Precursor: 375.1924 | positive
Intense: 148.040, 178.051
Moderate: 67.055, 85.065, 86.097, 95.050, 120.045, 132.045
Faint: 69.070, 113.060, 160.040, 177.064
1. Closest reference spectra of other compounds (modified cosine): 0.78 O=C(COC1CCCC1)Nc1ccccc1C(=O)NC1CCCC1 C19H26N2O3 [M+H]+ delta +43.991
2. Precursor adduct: [M+H]+
3. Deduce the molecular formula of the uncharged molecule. C20H26N2O5
4. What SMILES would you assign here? O=C(COC(=O)C1(O)CCCC1)Nc1ccccc1C(=O)NC1CCCC1
5. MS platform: Bruker timsTOF Pro 2
6. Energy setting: 40 eV
7. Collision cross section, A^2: 194.8
